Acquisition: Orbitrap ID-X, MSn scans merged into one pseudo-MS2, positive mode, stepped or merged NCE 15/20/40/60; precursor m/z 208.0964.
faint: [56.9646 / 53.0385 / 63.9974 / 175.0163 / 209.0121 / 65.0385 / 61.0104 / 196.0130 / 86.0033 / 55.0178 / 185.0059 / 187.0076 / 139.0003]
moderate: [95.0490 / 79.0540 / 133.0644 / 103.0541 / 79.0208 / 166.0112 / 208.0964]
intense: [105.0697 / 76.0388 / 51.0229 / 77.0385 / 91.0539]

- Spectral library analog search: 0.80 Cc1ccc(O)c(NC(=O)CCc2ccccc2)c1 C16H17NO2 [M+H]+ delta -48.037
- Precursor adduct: [M+H]+
- Candidate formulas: C11H13NO3 (-2.0 ppm), C6H14ClN5O (+2.1 ppm), C5H14N5O2P (+3.0 ppm); 4 CHNOPSFCl formulas within 5 ppm
- Anyone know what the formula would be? C11H13NO3
- Precursor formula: C11H14NO3+
- Formula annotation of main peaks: 133.0644 C9H9O+; 105.0697 C8H9+; 103.0541 C8H7+; 91.0539 C7H7+; 79.0540 C6H7+; 76.0388 C2H6NO2+
- Double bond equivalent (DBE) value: 6
- Compound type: Organic acids and derivatives > Carboxylic acids and derivatives
- Deduced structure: O=C(O)CNC(=O)CCc1ccccc1
- State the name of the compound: Phenylpropionylglycine
